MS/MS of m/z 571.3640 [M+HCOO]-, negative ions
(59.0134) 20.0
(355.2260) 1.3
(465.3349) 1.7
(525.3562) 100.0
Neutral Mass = 526.3658
Candidate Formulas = C33H50O5 (-0.1 ppm), C24H52FN4O5P (-0.3 ppm), C34H54S2 (-1.7 ppm), C26H47F5N4O (-2.3 ppm); 48 CHNOPSFCl formulas within 5 ppm
Formula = C33H50O5
Fragments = 525.3562 C33H49O5-; 59.0134 C2H3O2-
Diagnostic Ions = 59.0134 = acetate or sugar cross-ring ion
Class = Triterpenoids
Np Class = Terpenoids > Triterpenoids > Lanostane, Tirucallane and Euphane triterpenoids
Name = dehydropachymic acid
Smiles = C=C(CCC(C(=O)O)C1C(O)CC2(C)C3=CCC4C(C)(CCC(OC(C)=O)C4(C)C)C3=CCC12C)C(C)C
Main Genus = Wolfiporia
Instrument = Orbitrap ID-X
Collision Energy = NCE 15/20/60 merged
